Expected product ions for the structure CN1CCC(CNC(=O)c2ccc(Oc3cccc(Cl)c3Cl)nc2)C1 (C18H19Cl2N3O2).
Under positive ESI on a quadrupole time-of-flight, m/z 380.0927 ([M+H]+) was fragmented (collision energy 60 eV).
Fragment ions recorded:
- > 30 %: 203.014
- 5–30 %: 171.972 / 175.019 / 182.977 / 209.988 [C10H6Cl2N+] / 237.983 [C11H6Cl2NO+] / 265.978 [C12H6Cl2NO2+]
- ≤ 5 %: 95.014 / 96.082 [C6H10N+] / 140.050 / 144.961 [C6H3Cl2+] / 174.011 [C10H5ClN+] / 197.987 / 202.006 [C11H5ClNO+] / 231.009
